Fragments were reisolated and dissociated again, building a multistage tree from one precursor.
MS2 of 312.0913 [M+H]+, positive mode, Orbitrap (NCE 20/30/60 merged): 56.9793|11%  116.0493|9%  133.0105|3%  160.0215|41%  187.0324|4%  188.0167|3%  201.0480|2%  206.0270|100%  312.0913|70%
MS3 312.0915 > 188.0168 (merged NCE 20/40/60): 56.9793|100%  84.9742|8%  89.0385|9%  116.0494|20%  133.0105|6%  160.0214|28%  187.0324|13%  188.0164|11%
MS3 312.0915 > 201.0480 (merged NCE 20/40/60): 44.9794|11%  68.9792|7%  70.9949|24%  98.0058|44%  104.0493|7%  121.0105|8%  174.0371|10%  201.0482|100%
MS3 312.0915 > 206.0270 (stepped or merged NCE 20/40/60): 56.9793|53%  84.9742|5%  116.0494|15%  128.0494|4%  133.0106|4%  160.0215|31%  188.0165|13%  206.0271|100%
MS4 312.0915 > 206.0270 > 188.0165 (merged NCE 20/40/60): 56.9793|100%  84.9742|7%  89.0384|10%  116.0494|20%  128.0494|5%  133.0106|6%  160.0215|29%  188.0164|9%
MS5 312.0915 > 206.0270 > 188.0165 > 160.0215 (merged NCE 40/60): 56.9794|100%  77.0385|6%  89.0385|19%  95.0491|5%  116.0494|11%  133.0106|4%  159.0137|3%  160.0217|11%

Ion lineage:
C15H14N5OS+ -(C5H8N4)-> C10H6NOS+
C15H14N5OS+ -(C4H5N3O)-> C11H9N2S+
C15H14N5OS+ -(C7H8N)-> C8H6N4OS+ -(H2O)-> C8H4N4S+
Predicted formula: C15H13N5OS. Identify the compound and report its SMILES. O=C(c1csc(-c2ccccc2)n1)N1CC(n2nccn2)C1.
